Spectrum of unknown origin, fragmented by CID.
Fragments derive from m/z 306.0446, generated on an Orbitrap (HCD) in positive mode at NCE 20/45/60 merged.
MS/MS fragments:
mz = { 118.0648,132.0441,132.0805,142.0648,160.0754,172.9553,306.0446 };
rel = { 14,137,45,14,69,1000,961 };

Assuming [M+H]+, what neutral mass results? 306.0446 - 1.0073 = 305.0373 Da.
Within 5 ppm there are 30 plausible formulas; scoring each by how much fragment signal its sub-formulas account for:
C15H13ClNO2P +0.3 ppm, 100%
C16H13Cl2NO -0.3 ppm, 100%
C6H11Cl2F2N7O +1.0 ppm, 100%
C10H10F2N3O4P -1.2 ppm, 100%
C11H10ClF2N3O3 -1.8 ppm, 100%
Rather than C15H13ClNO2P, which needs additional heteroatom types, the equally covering C16H13Cl2NO is selected (-0.3 ppm, RDBE 10).
How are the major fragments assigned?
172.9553 C7H3Cl2O+, loss of C9H11N
160.0754 C10H10NO+, loss of C6H4Cl2
132.0805 C9H10N+, loss of C7H4Cl2O
132.0441 C8H6NO+, loss of C8H8Cl2
Formula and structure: C16H13Cl2NO; O=C(c1c(Cl)cccc1Cl)N1CCCc2ccccc21
